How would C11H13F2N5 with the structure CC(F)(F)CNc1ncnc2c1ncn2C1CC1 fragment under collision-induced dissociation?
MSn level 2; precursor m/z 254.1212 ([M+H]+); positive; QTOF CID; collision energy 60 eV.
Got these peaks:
Tall, over 30%: m/z 119.0359 / 174.0779
Medium, 5 to 30%: m/z 78.0340 / 93.0328 / 105.0455 / 108.0437 / 120.0430 / 120.0562 / 121.0507 / 132.0546 / 135.0546 / 145.0511 / 147.0672 / 148.0637 / 157.0517 / 172.0622
CCS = 152.5
